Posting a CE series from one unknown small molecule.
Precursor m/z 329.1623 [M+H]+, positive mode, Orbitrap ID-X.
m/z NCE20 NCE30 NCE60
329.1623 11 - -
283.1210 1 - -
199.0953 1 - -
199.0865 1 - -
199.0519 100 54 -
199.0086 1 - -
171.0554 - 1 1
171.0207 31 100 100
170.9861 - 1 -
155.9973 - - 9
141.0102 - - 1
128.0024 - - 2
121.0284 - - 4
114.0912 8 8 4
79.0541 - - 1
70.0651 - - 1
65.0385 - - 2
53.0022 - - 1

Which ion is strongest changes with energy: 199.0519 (C10H12ClO2+) at the low end, 171.0207 (C8H8ClO2+) at the high end.
fragments	199.0519 C10H12ClO2+, 171.0207 C8H8ClO2+
formula	C16H25ClN2O3
smiles	CCOc1c(Cl)cc(CNCCN2CCOCC2)cc1OC
